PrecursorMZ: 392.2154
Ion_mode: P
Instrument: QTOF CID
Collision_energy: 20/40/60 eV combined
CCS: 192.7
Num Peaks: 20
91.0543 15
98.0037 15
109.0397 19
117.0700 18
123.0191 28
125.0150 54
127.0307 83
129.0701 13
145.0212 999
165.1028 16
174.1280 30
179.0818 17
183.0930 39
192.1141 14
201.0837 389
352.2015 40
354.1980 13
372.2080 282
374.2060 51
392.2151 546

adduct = [M+H]+
neutral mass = 391.2071
precursor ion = C21H28F2N3O2+
fragments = 372.2080 C21H27FN3O2+, 201.0837 C9H11F2N2O+, 145.0212 C5H3F2N2O+, 127.0307 C5H4FN2O+, 125.0150 C5H2FN2O+
neutral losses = FH (hydrogen fluoride) to 372.2080
formula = C21H27F2N3O2
rdbe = 9
groups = amide; alcohol; benzene ring; piperidine; pyrazole
smiles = CC(C)Cn1ncc(C(=O)N2CCC(c3ccccc3)C(CO)C2)c1C(F)F
